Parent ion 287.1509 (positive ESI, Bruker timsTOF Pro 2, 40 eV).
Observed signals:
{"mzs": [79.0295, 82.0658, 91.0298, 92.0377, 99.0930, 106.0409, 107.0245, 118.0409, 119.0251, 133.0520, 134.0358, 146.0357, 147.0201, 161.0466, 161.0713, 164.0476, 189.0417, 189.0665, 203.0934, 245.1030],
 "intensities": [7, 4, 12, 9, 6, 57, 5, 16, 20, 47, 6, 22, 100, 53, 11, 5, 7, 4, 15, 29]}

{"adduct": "[M+H]+", "neutral_mass": "286.1430", "precursor_ion": "C15H19N4O2+", "fragments": "245.1030 C12H13N4O2+; 203.0934 C10H11N4O+; 161.0466 C7H5N4O+; 119.0251 C6H3N2O+; 91.0298 C5H3N2+", "neutral_losses": "C3H6 (propene) to 245.1030", "formula": "C15H18N4O2", "rdbe": "9", "groups": "pyridine", "smiles": "n1oc2ncc(-c3nnc(C(C)CC)o3)cc2c1C(C)C"}
